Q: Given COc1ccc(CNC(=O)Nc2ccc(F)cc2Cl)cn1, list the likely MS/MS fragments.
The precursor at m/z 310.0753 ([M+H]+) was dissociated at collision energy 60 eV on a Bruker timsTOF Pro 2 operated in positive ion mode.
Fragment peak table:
78.0344:288 79.0183:60 80.0497:131 90.0346:82 93.0581:34 94.0659:59 95.0367:41 105.0456:338 106.0298:159 107.0614:56 108.0451:999 110.0605:87 122.0605:40 123.0624:265 133.0404:561 139.0870:65 144.0015:60 145.0094:31 150.0429:141 165.0665:321
CCS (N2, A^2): 171.3
